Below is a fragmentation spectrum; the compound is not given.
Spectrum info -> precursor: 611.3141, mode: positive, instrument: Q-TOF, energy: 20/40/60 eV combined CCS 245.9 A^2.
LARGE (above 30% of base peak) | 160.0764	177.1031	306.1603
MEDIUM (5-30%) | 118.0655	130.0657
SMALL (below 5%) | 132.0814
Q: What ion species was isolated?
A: [2M+H]+
Q: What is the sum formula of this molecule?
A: C19H19N3O
Q: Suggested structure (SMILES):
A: CC(NCC1CC(=O)Nc2ccccc21)c1cccc(C#N)c1
